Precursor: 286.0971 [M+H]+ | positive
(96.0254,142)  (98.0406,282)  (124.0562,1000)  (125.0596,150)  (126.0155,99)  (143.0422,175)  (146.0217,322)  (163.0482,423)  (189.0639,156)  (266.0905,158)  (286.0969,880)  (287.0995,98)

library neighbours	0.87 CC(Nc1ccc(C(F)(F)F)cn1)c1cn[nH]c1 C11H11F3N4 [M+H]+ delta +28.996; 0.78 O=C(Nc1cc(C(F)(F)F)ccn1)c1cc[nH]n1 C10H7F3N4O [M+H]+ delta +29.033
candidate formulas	C13H11F4N3 (+3.2 ppm), C11H16N3O4P (+6.9 ppm), C9H18Cl2FN5 (-8.8 ppm); 32 CHNOPSFCl formulas within 10 ppm
formula	C13H11F4N3
neutral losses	FH (hydrogen fluoride) to 266.0905
smiles	CC(Nc1ccc(C(F)(F)F)cn1)c1cncc(F)c1
instrument	Bruker timsTOF Pro 2
collision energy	20/40/60 eV combined
